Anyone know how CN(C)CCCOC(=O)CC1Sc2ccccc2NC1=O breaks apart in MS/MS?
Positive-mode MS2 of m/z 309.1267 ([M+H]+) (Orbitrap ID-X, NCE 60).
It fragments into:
ions <- data.frame(mass_to_charge = c(58.065, 71.073, 86.096, 104.107, 136.022, 150.037, 164.016, 188.016),
  rel = c(100, 2, 68, 8, 23, 3, 45, 7))
